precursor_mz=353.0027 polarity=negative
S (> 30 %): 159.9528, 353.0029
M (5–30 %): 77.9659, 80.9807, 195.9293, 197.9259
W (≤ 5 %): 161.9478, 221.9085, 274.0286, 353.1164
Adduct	[M-H]-
Neutral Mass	354.0111
Formula	C11H15ClN2O5S2
Fragments	195.9293 C4H3ClNO2S2-, 159.9528 C4H2NO2S2-, 80.9807 C4HS-, 77.9659 NO2S-
Smiles	NS(=O)(=O)c1sc(Cl)cc1C(=O)NCC(O)C1CCCO1
Name	5-chloro-N-[2-hydroxy-2-(oxolan-2-yl)ethyl]-2-sulfamoylthiophene-3-carboxamide
Instrument	Bruker timsTOF Pro 2
Collision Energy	20/40/60 eV combined
Ccs	173.0
